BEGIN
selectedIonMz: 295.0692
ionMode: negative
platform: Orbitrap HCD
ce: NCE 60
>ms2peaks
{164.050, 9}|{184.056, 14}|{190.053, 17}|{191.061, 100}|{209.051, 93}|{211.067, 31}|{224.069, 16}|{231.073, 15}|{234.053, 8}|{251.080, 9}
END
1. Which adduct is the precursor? [M-H]-
2. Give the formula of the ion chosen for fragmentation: C14H10F3N2O2-
3. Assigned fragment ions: 251.080 C13H10F3N2-, 234.053 C13H7F3N-, 231.073 C13H9F2N2-, 211.067 C13H8FN2-, 209.051 C13H6FN2-, 191.061 C13H7N2-, 190.053 C13H6N2-, 164.050 C12H6N-
4. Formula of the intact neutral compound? C14H11F3N2O2
5. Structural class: Benzene and substituted derivatives / Trifluoromethylbenzenes
6. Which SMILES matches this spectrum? Cc1c(Nc2ncccc2C(=O)O)cccc1C(F)(F)F
7. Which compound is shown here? Flunixin
